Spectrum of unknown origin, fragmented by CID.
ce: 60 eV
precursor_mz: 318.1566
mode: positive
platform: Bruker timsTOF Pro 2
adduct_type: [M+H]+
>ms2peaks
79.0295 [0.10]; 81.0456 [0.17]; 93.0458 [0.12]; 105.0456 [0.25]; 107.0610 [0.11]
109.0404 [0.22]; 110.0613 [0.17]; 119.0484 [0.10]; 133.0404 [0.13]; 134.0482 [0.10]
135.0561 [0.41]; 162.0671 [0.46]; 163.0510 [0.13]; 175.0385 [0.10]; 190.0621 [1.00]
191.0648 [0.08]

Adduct [M+H]+ -> M = 318.1566 - 1.0073 = 317.1493 Da
With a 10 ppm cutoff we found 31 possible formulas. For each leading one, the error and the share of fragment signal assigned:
C15H19N5O3 +1.7 ppm, 98%
C13H21F2N5S +2.4 ppm, 84%
C10H20ClN9O +4.4 ppm, 82%
C13H18F3N5O +9.4 ppm, 98%
C10H17F2N9O -9.7 ppm, 95%
Coverage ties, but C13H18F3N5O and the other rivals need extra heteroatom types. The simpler C15H19N5O3 is right (+1.7 ppm; RDBE 9).
Main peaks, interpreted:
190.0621 C9H8N3O2+, loss of C6H12N2O
162.0671 C8H8N3O+, loss of C7H12N2O2
135.0561 C7H7N2O+, loss of C8H13N3O2
109.0404 C5H5N2O+, loss of C10H15N3O2
105.0456 C6H5N2+, loss of C9H15N3O3
The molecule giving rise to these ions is COc1ccc2nc(C)c(C(=O)N3CC(=O)N(C)C(C)C3)n2n1 (C15H19N5O3).
